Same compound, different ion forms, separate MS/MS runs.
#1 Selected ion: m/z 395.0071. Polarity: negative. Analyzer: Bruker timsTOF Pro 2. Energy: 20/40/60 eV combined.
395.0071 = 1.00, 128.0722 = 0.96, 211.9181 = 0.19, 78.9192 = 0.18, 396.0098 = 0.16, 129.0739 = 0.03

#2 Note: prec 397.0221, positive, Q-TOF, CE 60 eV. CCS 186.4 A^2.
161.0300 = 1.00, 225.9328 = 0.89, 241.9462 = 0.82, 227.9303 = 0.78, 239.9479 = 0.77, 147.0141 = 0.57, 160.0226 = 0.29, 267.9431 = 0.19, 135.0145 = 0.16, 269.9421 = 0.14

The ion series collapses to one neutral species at 396.0144 from 395.0071 as [M-H]-; 396.0148 from 397.0221 as [M+H]+.
1. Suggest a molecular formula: C16H17BrN2O3S
2. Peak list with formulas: from the [M-H]- precursor, 211.9181 C7H3BrNS-, 128.0722 C6H10NO2-, 78.9192 Br-
3. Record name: 1-[3-(5-bromo-1,3-benzothiazol-2-yl)propanoyl]piperidine-4-carboxylic acid
4. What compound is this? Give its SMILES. O=C(O)C1CCN(C(=O)CCc2nc3cc(Br)ccc3s2)CC1
